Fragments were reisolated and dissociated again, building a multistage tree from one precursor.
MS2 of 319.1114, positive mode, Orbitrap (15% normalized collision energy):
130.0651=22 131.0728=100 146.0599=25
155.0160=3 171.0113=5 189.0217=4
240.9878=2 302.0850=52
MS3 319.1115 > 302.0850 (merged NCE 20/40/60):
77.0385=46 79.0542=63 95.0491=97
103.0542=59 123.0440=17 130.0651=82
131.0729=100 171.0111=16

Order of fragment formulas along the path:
C16H19N2O3S+ -(H3N)-> C16H16NO3S+
adduct: [M+H]+
formula: C16H18N2O3S
smiles: COc1ccccc1S(=O)(=O)NC1Cc2ccccc2C1N
